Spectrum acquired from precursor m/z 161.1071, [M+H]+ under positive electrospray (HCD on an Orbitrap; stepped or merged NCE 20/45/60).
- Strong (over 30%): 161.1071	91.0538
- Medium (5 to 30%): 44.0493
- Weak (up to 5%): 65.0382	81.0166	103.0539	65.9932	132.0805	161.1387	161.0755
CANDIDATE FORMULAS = C10H12N2 (-1.4 ppm)
FORMULA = C10H12N2
FRAGMENTS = 91.0538 C7H7+, 44.0493 C2H6N+
GROUPS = benzene ring
SMILES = c1ccc(CC2=NCCN2)cc1
